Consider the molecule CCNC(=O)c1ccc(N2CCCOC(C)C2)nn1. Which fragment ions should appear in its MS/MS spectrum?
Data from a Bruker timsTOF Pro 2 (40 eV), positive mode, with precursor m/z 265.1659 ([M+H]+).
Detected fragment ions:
• 77.039 → 18
• 79.029 → 18 = C4H3N2+
• 79.055 → 22 = C6H7+
• 80.050 → 14 = C5H6N+
• 95.013 → 50
• 106.065 → 19
• 108.056 → 24 = C5H6N3+
• 108.081 → 13
• 109.077 → 19
• 119.061 → 15 = C7H7N2+
• 134.072 → 62 = C7H8N3+
• 136.085 → 57
• 179.093 → 100 = C8H11N4O+
• 191.093 → 13 = C9H11N4O+
• 192.103 → 55
• 194.129 → 13 = C10H16N3O+
• 207.125 → 57 = C10H15N4O+
• 220.109 → 39 = C11H14N3O2+
• 265.167 → 36 = C13H21N4O2+
Ion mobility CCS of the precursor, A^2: 165.0
